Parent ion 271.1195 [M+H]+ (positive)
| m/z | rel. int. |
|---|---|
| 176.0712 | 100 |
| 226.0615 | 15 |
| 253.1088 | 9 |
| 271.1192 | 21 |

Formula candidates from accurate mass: C8H20Cl2N6 (-1.6 ppm), C14H14N4O2 (+2.0 ppm), C11H18ClF3N2 (+4.3 ppm), C6H19ClN8S (-7.3 ppm); 21 CHNOPSFCl formulas within 10 ppm. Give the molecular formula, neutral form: C14H14N4O2. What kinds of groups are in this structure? amide; benzene ring. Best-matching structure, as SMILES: CN(C)C(=O)c1ccc(C(=O)Nc2cnccn2)cc1. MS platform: Bruker timsTOF Pro 2. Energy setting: 20 eV. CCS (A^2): 169.2.
